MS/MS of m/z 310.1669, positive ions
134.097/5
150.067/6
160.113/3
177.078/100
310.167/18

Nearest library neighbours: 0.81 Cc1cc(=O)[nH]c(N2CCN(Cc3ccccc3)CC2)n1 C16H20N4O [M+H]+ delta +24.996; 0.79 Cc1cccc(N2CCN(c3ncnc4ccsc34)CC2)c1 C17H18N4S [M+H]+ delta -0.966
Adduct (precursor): [M+H]+
What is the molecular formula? C17H19N5O
Can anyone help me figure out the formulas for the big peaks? 177.078 C8H9N4O+, 160.113 C11H14N+, 134.097 C9H12N+
Substructure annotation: tertiary amine, benzene ring, piperazine, pyrimidine
Q: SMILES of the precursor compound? Cc1noc2ncnc(N3CCN(C)CC3c3ccccc3)c12
Putative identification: 4-methyl-1-{3-methyl-[1,2]oxazolo[5,4-d]pyrimidin-4-yl}-2-phenylpiperazine
Instrument: Bruker timsTOF Pro 2
Collision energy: 20 eV
CCS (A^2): 171.9
